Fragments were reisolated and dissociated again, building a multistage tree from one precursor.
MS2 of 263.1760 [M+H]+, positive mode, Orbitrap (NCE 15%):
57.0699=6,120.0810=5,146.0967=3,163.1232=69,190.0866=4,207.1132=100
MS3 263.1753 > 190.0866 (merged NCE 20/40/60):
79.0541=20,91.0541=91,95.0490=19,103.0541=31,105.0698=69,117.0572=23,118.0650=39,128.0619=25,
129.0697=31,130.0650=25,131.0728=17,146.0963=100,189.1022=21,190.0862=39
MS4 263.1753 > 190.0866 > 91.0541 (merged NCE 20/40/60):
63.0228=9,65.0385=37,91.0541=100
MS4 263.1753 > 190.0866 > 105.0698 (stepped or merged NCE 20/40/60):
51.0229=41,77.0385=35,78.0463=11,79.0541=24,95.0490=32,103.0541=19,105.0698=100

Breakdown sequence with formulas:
C15H23N2O2+ -(C4H11N)-> C11H12NO2+ -(C4H5NO2)-> C7H7+
C15H23N2O2+ -(C4H11N)-> C11H12NO2+ -(C3H3NO2)-> C8H9+
Formula: C15H22N2O2
Smiles: CC(C)(C)OC(=O)N1CCNC(c2ccccc2)C1
